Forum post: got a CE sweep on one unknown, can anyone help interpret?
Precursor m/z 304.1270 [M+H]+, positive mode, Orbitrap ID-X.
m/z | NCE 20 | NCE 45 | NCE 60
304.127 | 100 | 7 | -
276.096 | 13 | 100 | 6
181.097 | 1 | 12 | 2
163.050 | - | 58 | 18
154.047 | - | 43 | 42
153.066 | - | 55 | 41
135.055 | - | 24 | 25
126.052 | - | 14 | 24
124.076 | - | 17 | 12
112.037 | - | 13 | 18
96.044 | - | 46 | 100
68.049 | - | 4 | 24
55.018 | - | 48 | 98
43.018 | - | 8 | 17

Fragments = 276.096 C11H13F3N3O2+, 163.050 C8H7N2O2+, 154.047 C5H7F3NO+, 135.055 C7H7N2O+, 126.052 C4H7F3N+, 112.037 C3H5F3N+, 68.049 C4H6N+, 55.018 C3H3O+
Formula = C13H16F3N3O2
Smiles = CN(CC(F)(F)F)C(=O)Cn1cnc(C2CCC2)cc1=O
